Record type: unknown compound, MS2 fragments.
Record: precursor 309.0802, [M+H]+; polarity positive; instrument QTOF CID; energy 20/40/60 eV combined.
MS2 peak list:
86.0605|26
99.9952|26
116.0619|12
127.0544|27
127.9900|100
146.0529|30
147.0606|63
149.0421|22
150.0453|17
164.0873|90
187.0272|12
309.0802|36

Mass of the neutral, [M+H]+ basis: 309.0802 - 1.0073 = 308.0729 Da
Of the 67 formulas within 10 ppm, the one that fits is C15H14ClFN2O2 (+0.5 ppm, RDBE 9).
So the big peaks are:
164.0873 C10H11FN+, loss of C5H4ClNO2
147.0606 C10H8F+, loss of C5H7ClN2O2
146.0529 C10H7F+, loss of C5H8ClN2O2
127.9900 C5H3ClNO+, loss of C10H12FNO
127.0544 C10H7+, loss of C5H8ClFN2O2
99.9952 C4H3ClN+, loss of C11H12FNO2
86.0605 C4H8NO+, loss of C11H7ClFNO
We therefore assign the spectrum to C1C(O)CC(c2ccc(F)cc2)N1C(=O)c1cc(Cl)c[nH]1, a compound of formula C15H14ClFN2O2.
Stereochemical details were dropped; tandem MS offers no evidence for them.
